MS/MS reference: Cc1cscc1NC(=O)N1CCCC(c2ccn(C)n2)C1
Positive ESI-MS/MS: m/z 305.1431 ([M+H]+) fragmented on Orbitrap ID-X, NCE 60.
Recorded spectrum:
95.060:100[C5H7N2+] 147.091:18[C9H11N2+] 192.113:11[C10H14N3O+] 149.107:11[C9H13N2+] 121.076:11[C7H9N2+] 175.086:10[C10H11N2O+] 135.091:9[C8H11N2+] 140.016:9[C6H6NOS+] 97.076:8[C5H9N2+] 67.054:8[C5H7+] 157.076:7 70.065:5[C4H8N+]
